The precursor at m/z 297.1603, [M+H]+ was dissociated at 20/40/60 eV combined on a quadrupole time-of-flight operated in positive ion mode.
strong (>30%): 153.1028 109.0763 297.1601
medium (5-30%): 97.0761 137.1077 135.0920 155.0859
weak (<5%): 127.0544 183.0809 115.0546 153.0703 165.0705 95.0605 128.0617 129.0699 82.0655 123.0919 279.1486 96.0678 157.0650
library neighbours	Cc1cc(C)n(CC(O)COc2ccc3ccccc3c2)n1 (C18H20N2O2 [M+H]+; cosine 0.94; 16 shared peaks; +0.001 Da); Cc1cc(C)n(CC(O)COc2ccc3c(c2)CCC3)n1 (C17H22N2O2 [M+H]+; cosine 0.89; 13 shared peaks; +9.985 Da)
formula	C18H20N2O2
smiles	Cc1cc(C)n(CC(O)COc2cccc3ccccc23)n1
